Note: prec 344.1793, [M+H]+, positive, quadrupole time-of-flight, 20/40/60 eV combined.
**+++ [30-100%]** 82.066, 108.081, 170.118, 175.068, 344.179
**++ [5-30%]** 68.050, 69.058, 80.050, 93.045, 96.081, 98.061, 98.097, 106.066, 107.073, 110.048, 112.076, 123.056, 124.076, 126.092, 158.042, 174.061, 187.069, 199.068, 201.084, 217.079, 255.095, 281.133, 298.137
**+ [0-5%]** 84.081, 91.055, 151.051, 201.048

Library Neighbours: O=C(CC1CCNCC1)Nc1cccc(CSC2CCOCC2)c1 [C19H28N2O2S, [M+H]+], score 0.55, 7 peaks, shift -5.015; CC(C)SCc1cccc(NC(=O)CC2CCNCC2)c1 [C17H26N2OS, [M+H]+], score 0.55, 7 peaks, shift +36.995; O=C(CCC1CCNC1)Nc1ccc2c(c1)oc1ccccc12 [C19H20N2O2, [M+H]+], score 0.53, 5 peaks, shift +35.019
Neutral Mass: 343.1707
Formula: C16H23F2N3O3
Groups: amide; pyridine; piperidine
Smiles: CCON1CCC(CC(=O)Nc2cccc(OCC(F)F)n2)CC1
